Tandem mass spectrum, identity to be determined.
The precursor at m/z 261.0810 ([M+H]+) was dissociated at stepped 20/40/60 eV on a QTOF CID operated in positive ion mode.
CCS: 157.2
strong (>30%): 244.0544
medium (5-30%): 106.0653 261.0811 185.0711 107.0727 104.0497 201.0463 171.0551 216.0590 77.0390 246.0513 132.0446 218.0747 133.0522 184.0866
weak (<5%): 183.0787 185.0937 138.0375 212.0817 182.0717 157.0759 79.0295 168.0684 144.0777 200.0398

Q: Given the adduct [M+H]+, what is the neutral mass? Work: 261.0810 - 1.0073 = 260.0737 Da.
30 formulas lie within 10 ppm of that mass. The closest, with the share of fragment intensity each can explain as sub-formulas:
C12H12N4OS +2.1 ppm, 96%
C9H13FN4O2S -2.3 ppm, 92%
C9H10F2N4O3 +6.3 ppm, 95%
C14H13ClN2O +8.0 ppm, 92%
Assigned: C12H12N4OS; ppm error +2.1; rings + double bonds 9.
Explained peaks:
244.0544 C12H10N3OS+, loss of ammonia (H3N)
216.0590 C11H10N3S+, loss of formamide (or NH3 + CO) (CH3NO)
201.0463 C11H9N2S+, loss of CH4N2O
107.0727 C7H9N+, loss of C5H4N3OS
106.0653 C7H8N+, loss of C5H5N3OS
104.0497 C7H6N+, loss of C5H7N3OS
77.0390 C6H5+, loss of C6H8N4OS; phenyl
Record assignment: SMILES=Cc1cc(Sc2ncccn2)ccc1NC(N)=O; formula=C12H12N4OS
